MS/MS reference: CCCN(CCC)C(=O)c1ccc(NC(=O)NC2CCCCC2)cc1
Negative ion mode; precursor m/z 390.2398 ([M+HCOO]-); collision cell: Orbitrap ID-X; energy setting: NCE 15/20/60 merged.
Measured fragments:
mz = [44.998, 147.056, 147.093, 176.095, 217.135, 219.150, 344.197, 344.235];
intensity = [65, 5, 11, 11, 9, 90, 13, 100];
ann = ["", "C8H7N2O-", "C9H11N2-", "C10H12N2O-", "C13H17N2O-", "C13H19N2O-", "", "C20H30N3O2-"]
